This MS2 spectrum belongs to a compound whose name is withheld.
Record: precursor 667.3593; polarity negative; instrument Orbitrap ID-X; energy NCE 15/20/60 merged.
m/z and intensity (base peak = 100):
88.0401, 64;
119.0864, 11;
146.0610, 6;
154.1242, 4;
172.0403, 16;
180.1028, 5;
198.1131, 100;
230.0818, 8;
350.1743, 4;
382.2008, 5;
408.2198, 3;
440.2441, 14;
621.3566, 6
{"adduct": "[M+HCOO]-", "neutral_mass": "622.3618", "fragments": "621.3566 C36H49N2O7-, 440.2441 C26H34NO5-, 198.1131 C10H16NO3-, 146.0610 C9H8NO-, 88.0401 C3H6NO2-", "neutral_losses": "CH2O2 (formic acid from the adduct) to 621.3566", "formula": "C36H50N2O7", "rdbe": "13", "smiles": "CC(NC(=O)C1CCCCC1)C(=O)OC1CC=CC=CC=CC(OC)CC(=O)Nc2cc(O)cc(c2)CCC=C(C)C(O)C1C", "name": "Trienomycin A"}
